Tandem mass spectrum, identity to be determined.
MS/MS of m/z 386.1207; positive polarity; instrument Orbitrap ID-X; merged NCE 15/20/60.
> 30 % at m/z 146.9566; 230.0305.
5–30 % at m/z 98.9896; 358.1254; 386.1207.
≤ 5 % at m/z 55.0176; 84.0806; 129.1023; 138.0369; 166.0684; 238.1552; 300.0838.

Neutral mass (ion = [M+H]+): 386.1207 - 1.0073 = 385.1134 Da.
Candidates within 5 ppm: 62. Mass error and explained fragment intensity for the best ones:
C14H23ClF2N3O3P +0.2 ppm, 91%
C12H20FN3O10 +0.4 ppm, 91%
C16H23N3O4S2 +1.1 ppm, 100%
C13H24FN3O5S2 -1.9 ppm, 99%
C14H28NO5PS2 -3.2 ppm, 99%
Top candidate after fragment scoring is C16H23N3O4S2 at +1.1 ppm with RDBE 7.
Breaking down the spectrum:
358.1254 C15H24N3O3S2+, loss of carbon monoxide (CO)
230.0305 C9H12NO2S2+, loss of C7H12N2O2
146.9566 C4H3O2S2+, loss of C12H21N3O2
Explained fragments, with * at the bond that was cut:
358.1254 *NCCN(C(=O)C1CCCCN1S(=O)(=O)c1cccs1)C(*)(C)C
230.0305 *C1CCCCN1S(=O)(=O)c1cccs1
146.9566 *S(=O)(=O)c1cccs1
Answer: C16H23N3O4S2, CC1(C)C(=O)NCCN1C(=O)C1CCCCN1S(=O)(=O)c1cccs1
